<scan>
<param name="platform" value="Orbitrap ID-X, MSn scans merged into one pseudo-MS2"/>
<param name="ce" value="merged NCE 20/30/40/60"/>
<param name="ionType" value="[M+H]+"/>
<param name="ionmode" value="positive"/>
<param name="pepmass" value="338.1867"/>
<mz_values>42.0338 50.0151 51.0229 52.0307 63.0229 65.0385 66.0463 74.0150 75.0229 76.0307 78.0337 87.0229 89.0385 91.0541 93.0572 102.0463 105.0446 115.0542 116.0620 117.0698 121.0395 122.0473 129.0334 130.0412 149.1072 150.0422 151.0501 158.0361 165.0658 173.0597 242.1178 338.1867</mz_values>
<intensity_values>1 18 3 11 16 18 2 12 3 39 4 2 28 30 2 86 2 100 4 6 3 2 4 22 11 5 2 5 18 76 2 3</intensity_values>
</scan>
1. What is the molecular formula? C20H23N3O2
2. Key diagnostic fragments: 91.0541 = benzyl/tropylium
3. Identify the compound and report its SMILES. CCc1ccc2occ(C(=O)N3CCCC3c3cn(C)nc3C)c2c1
